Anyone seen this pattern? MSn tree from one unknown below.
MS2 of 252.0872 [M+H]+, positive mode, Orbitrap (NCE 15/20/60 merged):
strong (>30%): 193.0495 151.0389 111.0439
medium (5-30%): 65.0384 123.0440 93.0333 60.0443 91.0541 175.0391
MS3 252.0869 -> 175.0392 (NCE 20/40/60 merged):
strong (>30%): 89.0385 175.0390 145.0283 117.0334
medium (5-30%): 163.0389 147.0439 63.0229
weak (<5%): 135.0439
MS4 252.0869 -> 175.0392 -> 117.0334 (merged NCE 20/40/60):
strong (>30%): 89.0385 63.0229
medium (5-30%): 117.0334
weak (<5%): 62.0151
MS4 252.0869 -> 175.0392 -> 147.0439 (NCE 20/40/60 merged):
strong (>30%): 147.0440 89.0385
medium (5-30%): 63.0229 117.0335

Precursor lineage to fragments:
C12H14NO5+ -(C2H7NO2)-> C10H7O3+ -(C2H2O2)-> C8H5O+
C12H14NO5+ -(C2H7NO2)-> C10H7O3+ -(CO)-> C9H7O2+
formula: C12H13NO5
smiles: CC(=O)NC(CC(=O)O)c1ccc2c(c1)OCO2
